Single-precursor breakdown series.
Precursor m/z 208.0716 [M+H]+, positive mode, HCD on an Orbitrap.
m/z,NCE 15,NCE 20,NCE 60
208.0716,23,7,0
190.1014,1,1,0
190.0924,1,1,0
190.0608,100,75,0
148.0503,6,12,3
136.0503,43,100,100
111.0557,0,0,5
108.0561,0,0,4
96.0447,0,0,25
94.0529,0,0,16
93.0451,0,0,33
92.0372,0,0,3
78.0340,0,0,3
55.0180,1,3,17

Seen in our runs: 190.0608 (C9H8N3O2+) tops the low-energy scan, 136.0503 (C6H6N3O+) tops the high-energy scan.
fragments	190.0608 C9H8N3O2+, 148.0503 C7H6N3O+, 136.0503 C6H6N3O+, 55.0180 C3H3O+
formula	C9H9N3O3
smiles	O=C(O)CCn1nc2ccccn2c1=O
